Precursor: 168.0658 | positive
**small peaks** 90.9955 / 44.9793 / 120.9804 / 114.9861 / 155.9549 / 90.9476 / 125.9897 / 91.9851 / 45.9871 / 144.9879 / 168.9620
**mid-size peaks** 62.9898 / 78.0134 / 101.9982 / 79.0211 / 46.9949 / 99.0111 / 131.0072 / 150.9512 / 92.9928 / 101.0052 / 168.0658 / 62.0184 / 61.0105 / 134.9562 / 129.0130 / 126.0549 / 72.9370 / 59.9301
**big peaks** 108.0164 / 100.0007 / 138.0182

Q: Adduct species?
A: [M+H]+
Q: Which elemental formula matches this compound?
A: C8H9NO3
Q: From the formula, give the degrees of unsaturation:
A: 5
Q: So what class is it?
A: Benzene and substituted derivatives / Anilides
Q: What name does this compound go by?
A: 3-Hydroxyacetaminophen
Q: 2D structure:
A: CC(=O)Nc1ccc(O)c(O)c1
Q: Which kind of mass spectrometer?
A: Orbitrap ID-X
Q: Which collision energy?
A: stepped or merged NCE 20/60
